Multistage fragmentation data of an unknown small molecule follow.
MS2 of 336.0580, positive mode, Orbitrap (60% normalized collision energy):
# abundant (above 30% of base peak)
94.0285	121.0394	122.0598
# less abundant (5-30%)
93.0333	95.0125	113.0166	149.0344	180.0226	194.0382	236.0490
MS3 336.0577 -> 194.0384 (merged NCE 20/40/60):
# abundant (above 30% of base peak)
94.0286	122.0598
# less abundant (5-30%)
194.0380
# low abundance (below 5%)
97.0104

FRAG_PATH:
C13H14N5O2S2+ -(C5H6N2OS)-> C8H8N3OS+
Adduct	[M+H]+
Formula	C13H13N5O2S2
Smiles	CCn1c(SCC(=O)Nc2nccs2)nnc1-c1ccco1
